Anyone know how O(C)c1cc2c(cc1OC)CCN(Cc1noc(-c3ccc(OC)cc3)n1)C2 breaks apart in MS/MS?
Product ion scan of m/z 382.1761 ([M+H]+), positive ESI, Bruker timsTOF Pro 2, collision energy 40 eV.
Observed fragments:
135.045 [0.10]
146.072 [0.04]
160.076 [0.03]
164.084 [0.08]
165.091 [0.15]
174.092 [0.16]
175.099 [0.18]
176.071 [0.05]
177.091 [0.08]
178.099 [0.09]
179.107 [0.09]
190.087 [0.06]
191.093 [0.07]
204.102 [0.03]
206.118 [1.00]
231.113 [0.07]
